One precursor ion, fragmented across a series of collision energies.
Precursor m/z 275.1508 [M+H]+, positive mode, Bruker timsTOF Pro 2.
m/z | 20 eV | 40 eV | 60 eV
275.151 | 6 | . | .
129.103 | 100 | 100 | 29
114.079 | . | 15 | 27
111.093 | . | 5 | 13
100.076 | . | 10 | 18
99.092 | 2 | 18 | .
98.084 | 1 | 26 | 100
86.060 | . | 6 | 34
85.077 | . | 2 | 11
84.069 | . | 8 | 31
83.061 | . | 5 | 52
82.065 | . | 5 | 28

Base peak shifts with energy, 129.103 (C6H13N2O+) first, then 98.084 (C5H10N2+) at the top of the ramp.
Q: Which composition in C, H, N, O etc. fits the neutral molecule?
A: C14H18N4O2
Q: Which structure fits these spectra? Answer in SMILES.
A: OCC1CNCCN1Cc1nc(-c2ccccc2)no1
Q: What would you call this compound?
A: {1-[(3-phenyl-1,2,4-oxadiazol-5-yl)methyl]piperazin-2-yl}methanol
